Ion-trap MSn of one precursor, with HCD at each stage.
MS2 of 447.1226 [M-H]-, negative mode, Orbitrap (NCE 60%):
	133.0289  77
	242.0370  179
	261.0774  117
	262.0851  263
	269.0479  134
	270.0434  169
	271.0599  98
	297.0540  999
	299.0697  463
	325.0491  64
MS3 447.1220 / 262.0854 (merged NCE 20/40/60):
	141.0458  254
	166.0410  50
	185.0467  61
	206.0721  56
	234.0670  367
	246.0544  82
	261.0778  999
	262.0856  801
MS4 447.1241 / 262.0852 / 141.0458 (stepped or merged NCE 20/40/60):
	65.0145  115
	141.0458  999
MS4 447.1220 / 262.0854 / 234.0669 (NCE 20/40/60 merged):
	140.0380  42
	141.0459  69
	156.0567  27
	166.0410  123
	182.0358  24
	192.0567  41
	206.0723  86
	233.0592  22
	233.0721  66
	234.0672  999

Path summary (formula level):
C24H20ClN4O3-, minus C9H10ClO2 gives C15H10N4O-, minus CH2N gives C14H8N3O-
formula: C24H21ClN4O3
smiles: COc1ccccc1CC(=O)N1CCc2c(nc3cc(-c4ccccc4Cl)[nH]n3c2=O)C1
